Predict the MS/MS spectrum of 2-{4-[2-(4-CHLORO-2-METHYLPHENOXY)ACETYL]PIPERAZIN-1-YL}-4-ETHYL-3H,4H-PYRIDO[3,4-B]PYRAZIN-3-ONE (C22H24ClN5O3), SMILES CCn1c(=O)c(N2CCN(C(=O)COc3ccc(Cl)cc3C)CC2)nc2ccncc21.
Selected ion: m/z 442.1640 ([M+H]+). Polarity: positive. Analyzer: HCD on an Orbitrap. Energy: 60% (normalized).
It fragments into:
- over 30%: 163.0613, 191.0927, 203.0927, 217.1085, 230.1044, 258.1351, 272.1145
- 5 to 30%: 229.1086
